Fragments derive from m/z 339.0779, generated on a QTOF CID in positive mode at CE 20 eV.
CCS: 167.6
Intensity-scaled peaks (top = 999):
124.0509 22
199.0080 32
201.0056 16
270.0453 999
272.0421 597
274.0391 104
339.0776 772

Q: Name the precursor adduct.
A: [M+H]+
Q: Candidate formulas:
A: C15H16Cl2N4O (+1.5 ppm), C13H20ClFN2OS2 (+4.9 ppm), C11H14N8OS2 (-7.6 ppm), C9H18F3N2O4PS (+8.6 ppm), C14H21ClFO2PS (+10.0 ppm); 110 CHNOPSFCl formulas within 10 ppm
Q: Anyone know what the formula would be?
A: C15H16Cl2N4O
Q: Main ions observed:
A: 270.0453 C13H14Cl2NO+; 199.0080 C10H9Cl2+
Q: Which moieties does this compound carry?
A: amide, benzene ring, pyrrolidine, aryl chloride
Q: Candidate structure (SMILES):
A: O=C(CCn1cncn1)N1CCCC1c1ccc(Cl)c(Cl)c1
